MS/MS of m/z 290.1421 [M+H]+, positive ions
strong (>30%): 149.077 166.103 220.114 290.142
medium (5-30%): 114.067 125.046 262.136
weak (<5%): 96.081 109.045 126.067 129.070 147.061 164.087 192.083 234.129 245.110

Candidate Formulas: C12H21FN3O2P (-2.5 ppm), C14H16FN5O (+3.2 ppm), C9H16F5N5 (+7.7 ppm); 20 CHNOPSFCl formulas within 10 ppm
Formula: C14H16FN5O
Fragments: 220.114 C13H15FNO+, 166.103 C10H13FN+, 149.077 C10H10F+
Diagnostic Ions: 109.045 = fluorobenzyl
Groups: amide, benzene ring, pyrrolidine, aryl fluoride
Smiles: O=C(CCc1nn[nH]n1)N1CCCC1c1cccc(F)c1
Instrument: Bruker timsTOF Pro 2
Collision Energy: 20 eV
Ccs: 166.8
